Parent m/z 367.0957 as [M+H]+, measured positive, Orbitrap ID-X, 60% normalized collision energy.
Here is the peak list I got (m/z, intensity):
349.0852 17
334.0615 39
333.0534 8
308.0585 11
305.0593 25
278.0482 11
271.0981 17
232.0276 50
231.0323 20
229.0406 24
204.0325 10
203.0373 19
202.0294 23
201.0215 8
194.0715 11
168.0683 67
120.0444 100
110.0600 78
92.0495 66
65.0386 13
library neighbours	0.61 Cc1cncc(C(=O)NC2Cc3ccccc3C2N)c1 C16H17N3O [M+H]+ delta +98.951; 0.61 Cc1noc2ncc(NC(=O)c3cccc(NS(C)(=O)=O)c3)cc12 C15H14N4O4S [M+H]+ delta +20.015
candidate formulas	C19H15ClN4O2 (+0.2 ppm), C19H23ClOS2 (+1.5 ppm), C16H15F5O4 (-1.7 ppm), C11H12FN10O2P (+4.9 ppm); 77 CHNOPSFCl formulas within 5 ppm
formula	C19H15ClN4O2
rdbe	14
smiles	COc1c(Cl)cc2c([nH]c3cnccc32)c1NC(=O)c1cccnc1C
